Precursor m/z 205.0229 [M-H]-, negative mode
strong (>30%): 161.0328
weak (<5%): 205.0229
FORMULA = C7H5F3N2O2
PRECURSOR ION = C7H4F3N2O2-
FRAGMENTS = 161.0328 C6H4F3N2-
RDBE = 5
NAME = 2-AMINO-4-(TRIFLUOROMETHYL)NICOTINIC ACID
SMILES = Nc1nccc(C(F)(F)F)c1C(=O)O
INSTRUMENT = Orbitrap ID-X
COLLISION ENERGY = 15% (normalized)
